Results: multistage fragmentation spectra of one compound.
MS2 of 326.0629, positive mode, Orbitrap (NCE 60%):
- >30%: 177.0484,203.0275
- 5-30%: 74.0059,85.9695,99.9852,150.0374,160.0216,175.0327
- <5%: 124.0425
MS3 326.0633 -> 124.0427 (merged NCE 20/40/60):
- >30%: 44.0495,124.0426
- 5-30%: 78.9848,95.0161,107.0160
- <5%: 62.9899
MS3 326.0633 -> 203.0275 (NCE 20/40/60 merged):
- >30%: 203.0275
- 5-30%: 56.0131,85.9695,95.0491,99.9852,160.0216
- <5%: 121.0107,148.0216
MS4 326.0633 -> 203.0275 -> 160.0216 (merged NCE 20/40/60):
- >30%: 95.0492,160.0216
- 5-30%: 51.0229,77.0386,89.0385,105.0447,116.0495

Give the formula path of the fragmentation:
C13H16N3O3S2+ -(C10H6N2OS)-> C3H10NO2S+
C13H16N3O3S2+ -(C3H9NO2S)-> C10H7N2OS+ -(CHNO)-> C9H6NS+
ADDUCT: [M+H]+
FORMULA: C13H15N3O3S2
SMILES: CS(=O)(=O)CCNC(=O)Nc1cc(-c2ccccc2)ns1
